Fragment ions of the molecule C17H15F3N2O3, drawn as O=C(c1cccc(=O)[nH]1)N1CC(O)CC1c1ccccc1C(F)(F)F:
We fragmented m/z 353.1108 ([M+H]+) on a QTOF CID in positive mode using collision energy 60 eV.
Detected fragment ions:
major [over 30%]: 94.029. moderate [5 to 30%]: 157.045, 163.051, 177.052. minor [up to 5%]: 80.050, 107.061, 108.045, 122.024, 127.055, 128.063, 145.040, 146.053, 154.066, 222.073, 224.052.
CCS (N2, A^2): 169.3
